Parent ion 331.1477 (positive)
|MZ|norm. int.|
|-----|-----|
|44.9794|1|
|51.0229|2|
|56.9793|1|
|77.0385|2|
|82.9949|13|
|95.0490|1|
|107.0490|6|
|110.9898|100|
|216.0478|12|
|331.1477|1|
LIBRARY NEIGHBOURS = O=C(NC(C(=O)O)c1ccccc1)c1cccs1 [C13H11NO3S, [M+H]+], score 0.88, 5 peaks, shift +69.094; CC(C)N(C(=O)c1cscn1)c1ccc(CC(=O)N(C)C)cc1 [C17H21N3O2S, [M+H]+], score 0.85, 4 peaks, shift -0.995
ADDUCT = [M+H]+
NEUTRAL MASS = 330.1402
FORMULA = C18H22N2O2S
FRAGMENTS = 216.0478 C12H10NOS+; 110.9898 C5H3OS+; 82.9949 C4H3S+
DIAGNOSTIC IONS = 77.0385 = phenyl
GROUPS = amide, tertiary amine, benzene ring, morpholine, thiophene
SMILES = CC1CN(Cc2ccc(NC(=O)c3cccs3)cc2)CC(C)O1
INSTRUMENT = Orbitrap ID-X, MSn scans merged into one pseudo-MS2
COLLISION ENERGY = stepped or merged NCE 15/20/30/40/60
